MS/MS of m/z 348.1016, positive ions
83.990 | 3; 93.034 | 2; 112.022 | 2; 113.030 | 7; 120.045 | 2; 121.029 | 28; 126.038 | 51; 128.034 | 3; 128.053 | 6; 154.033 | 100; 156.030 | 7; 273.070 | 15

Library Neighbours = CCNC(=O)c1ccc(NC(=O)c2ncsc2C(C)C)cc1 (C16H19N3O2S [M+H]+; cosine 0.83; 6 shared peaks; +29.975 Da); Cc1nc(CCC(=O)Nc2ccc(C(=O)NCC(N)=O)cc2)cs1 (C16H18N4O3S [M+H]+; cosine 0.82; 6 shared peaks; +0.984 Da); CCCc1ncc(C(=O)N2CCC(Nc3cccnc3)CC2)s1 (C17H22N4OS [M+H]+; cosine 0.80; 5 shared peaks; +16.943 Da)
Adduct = [M+H]+
Candidate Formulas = C16H17N3O4S (+1.0 ppm), C15H15FN5O2P (-1.2 ppm), C19H14ClN5 (+1.6 ppm), C13H18FN3O5S (-2.3 ppm), C9H11F6N7O (+4.0 ppm); 85 CHNOPSFCl formulas within 10 ppm
Formula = C16H17N3O4S
Groups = carboxylic acid, amide, benzene ring, thiazole
Smiles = CC(C)c1ncc(C(=O)Nc2ccc(C(=O)NCC(=O)O)cc2)s1
Instrument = Bruker timsTOF Pro 2
Collision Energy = 40 eV
Ccs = 187.4
